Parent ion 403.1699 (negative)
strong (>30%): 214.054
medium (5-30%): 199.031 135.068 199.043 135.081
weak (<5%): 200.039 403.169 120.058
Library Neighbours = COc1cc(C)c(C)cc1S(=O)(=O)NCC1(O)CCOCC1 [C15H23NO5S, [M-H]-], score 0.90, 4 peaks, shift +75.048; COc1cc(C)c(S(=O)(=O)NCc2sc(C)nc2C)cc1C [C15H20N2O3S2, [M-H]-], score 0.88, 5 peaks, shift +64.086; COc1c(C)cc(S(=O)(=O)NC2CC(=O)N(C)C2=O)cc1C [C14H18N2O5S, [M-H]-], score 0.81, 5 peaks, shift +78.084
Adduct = [M-H]-
Formula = C21H28N2O4S
Fragments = 214.054 C9H12NO3S-; 199.043 C9H11O3S-; 135.081 C9H11O-
Name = N-({2-[(3-hydroxypyrrolidin-1-yl)methyl]phenyl}methyl)-4-methoxy-2,6-dimethylbenzene-1-sulfonamide
Smiles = COc1cc(C)c(S(=O)(=O)NCc2ccccc2CN2CCC(O)C2)c(C)c1
Instrument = Bruker timsTOF Pro 2
Collision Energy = 40 eV
Ccs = 196.4
